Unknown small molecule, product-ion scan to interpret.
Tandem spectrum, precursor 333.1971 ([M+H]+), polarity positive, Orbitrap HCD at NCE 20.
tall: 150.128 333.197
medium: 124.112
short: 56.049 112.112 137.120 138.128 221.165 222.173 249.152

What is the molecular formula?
C19H25FN2O2
Which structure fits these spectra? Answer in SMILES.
c1cccc(OC(C)C(=O)N2CC(N3CC4CCCC4C3)C2)c1F
